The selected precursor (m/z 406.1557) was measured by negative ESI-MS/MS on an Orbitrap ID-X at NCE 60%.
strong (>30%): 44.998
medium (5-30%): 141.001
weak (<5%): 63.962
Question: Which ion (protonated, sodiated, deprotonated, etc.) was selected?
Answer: [M+HCOO]-
Question: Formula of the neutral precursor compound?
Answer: C17H23N5O2S
Question: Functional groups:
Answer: amide, piperidine
Question: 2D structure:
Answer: O=C(CC1CCN(c2nnc(-c3ccon3)s2)CC1)NC1CCCC1
